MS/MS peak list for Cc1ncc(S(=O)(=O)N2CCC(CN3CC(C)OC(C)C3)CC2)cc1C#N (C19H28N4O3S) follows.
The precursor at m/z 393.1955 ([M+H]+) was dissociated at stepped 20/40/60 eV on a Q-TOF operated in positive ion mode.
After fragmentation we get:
{"mz": [97.089,117.045,181.007,210.034,278.096,393.196], "intensity": [8,28,6,6,74,100]}
Collision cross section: 197.2
